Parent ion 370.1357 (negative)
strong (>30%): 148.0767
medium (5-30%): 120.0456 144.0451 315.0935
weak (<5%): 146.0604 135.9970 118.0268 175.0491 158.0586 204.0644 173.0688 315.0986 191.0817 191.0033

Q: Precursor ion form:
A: [M-H]-
Q: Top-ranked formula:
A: C20H22ClN3O2
Q: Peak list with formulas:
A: 315.0935 C17H16ClN2O2-, 148.0767 C9H10NO-, 146.0604 C9H8NO-, 144.0451 C9H6NO-, 120.0456 C7H6NO-
Q: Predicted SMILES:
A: O=C(c1cc2c([nH]c1=O)CCCC2)N1CCNCC1c1cccc(Cl)c1
Q: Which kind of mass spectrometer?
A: Bruker timsTOF Pro 2
Q: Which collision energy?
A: 60 eV
Q: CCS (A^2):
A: 194.3
